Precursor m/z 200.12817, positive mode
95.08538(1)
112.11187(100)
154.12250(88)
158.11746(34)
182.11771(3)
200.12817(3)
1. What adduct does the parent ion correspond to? [M+H]+
2. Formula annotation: C10H17NO3
3. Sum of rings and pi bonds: 3
4. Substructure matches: carboxylic acid; amide
5. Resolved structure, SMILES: CC(=O)NC1(C(=O)O)CCC(C)CC1
6. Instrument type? Orbitrap ID-X
7. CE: 20% (normalized)
